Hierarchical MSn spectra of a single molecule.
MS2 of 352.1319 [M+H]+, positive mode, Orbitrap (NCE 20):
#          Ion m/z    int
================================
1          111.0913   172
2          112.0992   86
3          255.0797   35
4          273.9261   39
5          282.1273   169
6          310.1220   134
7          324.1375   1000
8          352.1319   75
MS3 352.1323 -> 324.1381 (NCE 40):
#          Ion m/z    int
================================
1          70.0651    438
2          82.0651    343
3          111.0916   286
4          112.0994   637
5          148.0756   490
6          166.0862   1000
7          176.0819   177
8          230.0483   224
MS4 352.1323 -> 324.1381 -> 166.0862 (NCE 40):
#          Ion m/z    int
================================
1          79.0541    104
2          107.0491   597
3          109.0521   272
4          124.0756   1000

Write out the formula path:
C16H22N3O4S+ -(CO)-> C15H22N3O3S+
{"formula": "C16H21N3O4S", "smiles": "CC(=O)Nc1cc(S(=O)(=O)N2CCN(C3CC3)C(=O)C2)ccc1C"}
